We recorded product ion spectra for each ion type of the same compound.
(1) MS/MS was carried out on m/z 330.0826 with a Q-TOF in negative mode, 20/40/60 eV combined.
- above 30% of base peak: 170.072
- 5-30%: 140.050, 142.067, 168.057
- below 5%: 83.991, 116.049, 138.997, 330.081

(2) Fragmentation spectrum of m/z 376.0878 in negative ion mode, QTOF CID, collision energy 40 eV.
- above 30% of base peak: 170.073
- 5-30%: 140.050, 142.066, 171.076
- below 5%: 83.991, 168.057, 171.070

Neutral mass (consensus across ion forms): 331.0899 from 330.0826 as [M-H]-; 331.0896 from 376.0878 as [M+HCOO]-
Q: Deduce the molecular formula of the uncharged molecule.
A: C15H14FN5OS
Q: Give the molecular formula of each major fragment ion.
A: from the [M-H]- precursor, 170.072 C10H8N3-; 168.057 C10H6N3-; 142.067 C10H8N-; 140.050 C10H6N-
Q: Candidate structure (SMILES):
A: O=C(NCc1nccs1)Nc1ccnn1Cc1ccccc1F
